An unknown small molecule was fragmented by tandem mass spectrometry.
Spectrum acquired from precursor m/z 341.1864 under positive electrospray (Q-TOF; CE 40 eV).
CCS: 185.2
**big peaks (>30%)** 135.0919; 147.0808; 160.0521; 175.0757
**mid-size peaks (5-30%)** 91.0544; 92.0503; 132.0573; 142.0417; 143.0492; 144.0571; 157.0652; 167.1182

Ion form [M+H]+; neutral M computed as 341.1864 - 1.0073 = 340.1791.
Against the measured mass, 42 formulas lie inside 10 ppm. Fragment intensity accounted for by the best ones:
C13H24N8OS -0.7 ppm, 100%
C20H24N2O3 +1.3 ppm, 100%
C15H25ClN6O +3.8 ppm, 89%
C14H25N6O2P +4.3 ppm, 100%
C13H21FN8O2 +5.8 ppm, 100%
Tie-break: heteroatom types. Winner C20H24N2O3 (+1.3 ppm, RDBE 10); runner-up C13H24N8OS needs more element kinds.
Explaining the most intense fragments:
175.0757 C11H11O2+, loss of C9H14N2O
167.1182 C9H15N2O+, loss of C11H10O2
160.0521 C10H8O2+, loss of C10H17N2O
157.0652 C11H9O+, loss of C9H16N2O2
147.0808 C10H11O+, loss of C10H14N2O2
135.0919 C8H11N2+, loss of C12H14O3
91.0544 C7H7+, loss of C13H18N2O3; benzyl/tropylium
For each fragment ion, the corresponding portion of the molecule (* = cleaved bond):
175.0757 *C(=O)C1CC1c1ccc(OC)cc1
167.1182 *N(CCOC)Cc1ccccn1
160.0521 *Oc1ccc(C2CC2C(*)=O)cc1
147.0808 *C1CC1c1ccc(OC)cc1
Identified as COCCN(Cc1ccccn1)C(=O)C1CC1c1ccc(OC)cc1 (molecular formula C20H24N2O3).
